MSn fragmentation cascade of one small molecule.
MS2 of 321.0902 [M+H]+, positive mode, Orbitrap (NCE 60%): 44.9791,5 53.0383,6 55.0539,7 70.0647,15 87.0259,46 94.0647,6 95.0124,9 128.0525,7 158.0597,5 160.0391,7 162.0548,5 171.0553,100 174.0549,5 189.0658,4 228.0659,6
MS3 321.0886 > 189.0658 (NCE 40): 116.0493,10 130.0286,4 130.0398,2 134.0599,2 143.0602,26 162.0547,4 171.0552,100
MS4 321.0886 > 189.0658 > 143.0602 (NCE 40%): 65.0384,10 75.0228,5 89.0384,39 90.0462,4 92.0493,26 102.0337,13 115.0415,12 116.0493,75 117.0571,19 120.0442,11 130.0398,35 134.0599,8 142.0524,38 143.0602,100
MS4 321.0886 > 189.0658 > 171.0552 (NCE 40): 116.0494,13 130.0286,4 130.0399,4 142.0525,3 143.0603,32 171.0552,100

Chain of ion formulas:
C15H17N2O4S+ -(C5H8O2S)-> C10H9N2O2+ -(CH2O2)-> C9H7N2+
C15H17N2O4S+ -(C5H8O2S)-> C10H9N2O2+ -(H2O)-> C10H7N2O+
- So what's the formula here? C15H16N2O4S
- Annotated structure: CC1(C)SC(CN2C(=O)c3ccccc3C2=O)NC1C(=O)O
